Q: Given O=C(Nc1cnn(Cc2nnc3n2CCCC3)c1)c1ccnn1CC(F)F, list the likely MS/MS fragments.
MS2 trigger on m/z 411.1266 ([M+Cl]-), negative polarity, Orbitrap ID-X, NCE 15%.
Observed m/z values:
# Small peaks [0-5%]
275.0938
# Mid-size peaks [5-30%]
355.1437; 335.1376
# Big peaks [30-100%]
375.1500
